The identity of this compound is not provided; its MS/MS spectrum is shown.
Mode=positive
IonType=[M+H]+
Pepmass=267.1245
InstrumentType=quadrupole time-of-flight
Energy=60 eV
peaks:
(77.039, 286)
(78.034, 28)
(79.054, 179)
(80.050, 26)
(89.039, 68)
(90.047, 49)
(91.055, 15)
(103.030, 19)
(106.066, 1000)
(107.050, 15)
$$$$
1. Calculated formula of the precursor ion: C15H15N4O+
2. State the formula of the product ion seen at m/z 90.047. C7H6+
3. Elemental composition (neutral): C15H14N4O
4. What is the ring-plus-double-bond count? 11
5. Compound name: 4-{[(5-cyanopyridin-2-yl)(methyl)amino]methyl}benzamide
6. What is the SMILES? CN(Cc1ccc(C(N)=O)cc1)c1ccc(C#N)cn1
